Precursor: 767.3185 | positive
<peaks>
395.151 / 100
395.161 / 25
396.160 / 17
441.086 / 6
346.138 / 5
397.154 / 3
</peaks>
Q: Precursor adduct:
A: [2M+Na]+
Q: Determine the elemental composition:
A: C21H22F2N2O2
Q: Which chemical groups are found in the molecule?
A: amide, tertiary amine, benzene ring, pyrrolidine, aryl fluoride
Q: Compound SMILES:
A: CN1CCC(NC(=O)C2COc3ccccc3C2)C1c1ccc(F)c(F)c1
Q: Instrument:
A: Bruker timsTOF Pro 2
Q: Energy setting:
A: 40 eV
Q: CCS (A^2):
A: 256.7
